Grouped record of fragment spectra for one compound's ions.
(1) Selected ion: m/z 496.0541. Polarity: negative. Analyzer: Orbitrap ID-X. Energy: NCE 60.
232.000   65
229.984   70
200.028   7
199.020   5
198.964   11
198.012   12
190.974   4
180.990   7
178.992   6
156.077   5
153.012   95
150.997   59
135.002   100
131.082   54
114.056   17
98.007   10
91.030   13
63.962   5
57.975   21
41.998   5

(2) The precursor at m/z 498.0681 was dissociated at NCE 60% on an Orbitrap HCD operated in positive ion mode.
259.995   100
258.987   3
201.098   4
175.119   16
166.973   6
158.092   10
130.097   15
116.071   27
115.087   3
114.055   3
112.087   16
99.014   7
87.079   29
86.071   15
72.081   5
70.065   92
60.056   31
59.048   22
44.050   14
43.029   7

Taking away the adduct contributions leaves 497.0614 from 496.0541 as [M-H]-; 497.0608 from 498.0681 as [M+H]+.
1. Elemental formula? C17H19N7O5S3
2. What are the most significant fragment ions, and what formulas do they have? from the [M+H]+ precursor, 116.071 C5H10NO2+; 87.079 C3H9N3+; 70.065 C4H8N+; 60.056 CH6N3+; 59.048 CH5N3+
3. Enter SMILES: NC(N)=NCCCC(NC(=O)c1sccc1NS(=O)(=O)c1cccc2nsnc12)C(=O)O
